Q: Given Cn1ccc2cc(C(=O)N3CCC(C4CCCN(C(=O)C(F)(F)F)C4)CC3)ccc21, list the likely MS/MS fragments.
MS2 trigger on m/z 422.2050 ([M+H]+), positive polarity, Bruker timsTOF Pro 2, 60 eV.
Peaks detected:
158.0607 = 100
130.0656 = 89 [C9H8N+]
166.0479 = 13 [C6H7F3NO+]
180.0637 = 13 [C7H9F3NO+]
192.0637 = 13 [C8H9F3NO+]
93.0702 = 12 [C7H9+]
77.0385 = 11 [C6H5+]
103.0545 = 10
79.0542 = 9 [C6H7+]
91.0545 = 8 [C7H7+]
107.0860 = 8 [C8H11+]
128.0496 = 5 [C9H6N+]
206.0794 = 5 [C9H11F3NO+]
126.0168 = 4 [C3H3F3NO+]
140.0324 = 4 [C4H5F3NO+]
105.0702 = 4 [C8H9+]
220.0946 = 4 [C10H13F3NO+]
81.0700 = 3 [C6H9+]
152.0323 = 3 [C5H5F3NO+]
67.0545 = 2 [C5H7+]
Ion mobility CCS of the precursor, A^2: 199.1
